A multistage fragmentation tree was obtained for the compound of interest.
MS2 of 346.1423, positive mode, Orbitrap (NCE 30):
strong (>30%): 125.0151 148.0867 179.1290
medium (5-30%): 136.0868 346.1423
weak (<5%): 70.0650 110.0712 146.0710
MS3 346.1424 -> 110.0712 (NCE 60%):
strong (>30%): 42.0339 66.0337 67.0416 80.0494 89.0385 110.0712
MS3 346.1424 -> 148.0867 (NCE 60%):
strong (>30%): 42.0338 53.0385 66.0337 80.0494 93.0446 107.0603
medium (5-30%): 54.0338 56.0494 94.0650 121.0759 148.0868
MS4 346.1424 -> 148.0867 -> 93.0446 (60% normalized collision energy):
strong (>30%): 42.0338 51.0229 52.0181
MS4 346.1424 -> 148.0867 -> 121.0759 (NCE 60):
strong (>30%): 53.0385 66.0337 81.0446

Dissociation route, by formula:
C17H21ClN5O+ -(C12H13ClN2O)-> C5H8N3+
C17H21ClN5O+ -(C9H11ClN2O)-> C8H10N3+ -(C3H5N)-> C5H5N2+
C17H21ClN5O+ -(C9H11ClN2O)-> C8H10N3+ -(CHN)-> C7H9N2+
In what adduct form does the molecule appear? [M+H]+. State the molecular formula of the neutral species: C17H20ClN5O. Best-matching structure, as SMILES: Cc1ccc(N2CC(N(C)C(=O)NCc3ccc(Cl)cc3)C2)nn1.
